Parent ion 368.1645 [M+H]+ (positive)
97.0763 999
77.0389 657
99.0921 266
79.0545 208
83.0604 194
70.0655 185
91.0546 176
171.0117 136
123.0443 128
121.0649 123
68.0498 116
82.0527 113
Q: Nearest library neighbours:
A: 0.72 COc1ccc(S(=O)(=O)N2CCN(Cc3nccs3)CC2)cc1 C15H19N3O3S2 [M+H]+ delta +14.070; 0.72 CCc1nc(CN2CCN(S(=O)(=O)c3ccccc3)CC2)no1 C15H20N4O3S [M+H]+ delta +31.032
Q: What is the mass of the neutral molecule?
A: 367.1566
Q: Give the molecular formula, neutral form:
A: C17H25N3O4S
Q: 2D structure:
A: S(=O)(=O)(c1ccccc1OC)N1CCN(CC(=O)N2CCCC2)CC1
Q: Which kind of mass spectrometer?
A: Bruker timsTOF Pro 2
Q: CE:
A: 60 eV
Q: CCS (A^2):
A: 190.8
